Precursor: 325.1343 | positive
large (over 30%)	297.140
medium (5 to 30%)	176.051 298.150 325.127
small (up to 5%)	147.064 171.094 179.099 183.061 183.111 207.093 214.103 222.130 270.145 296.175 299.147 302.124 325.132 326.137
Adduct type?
[M+H-NH3]+
Candidate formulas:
C19H20FN3O2 (-1.1 ppm), C15H29Cl2NO3 (+3.3 ppm), C14H23F4N3S (-3.8 ppm), C11H27N5O3S2 (-5.7 ppm); 44 CHNOPSFCl formulas within 10 ppm
Which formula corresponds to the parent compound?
C19H20FN3O2
What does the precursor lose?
CO (carbon monoxide) to 297.140
What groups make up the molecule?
amide; lactam; primary amine; benzene ring; aryl fluoride
Please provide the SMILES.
CN(C(=O)C(N)c1ccccc1)C1CCN(c2ccccc2F)C1=O
Which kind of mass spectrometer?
Bruker timsTOF Pro 2
Collision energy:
20 eV
CCS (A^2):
171.4
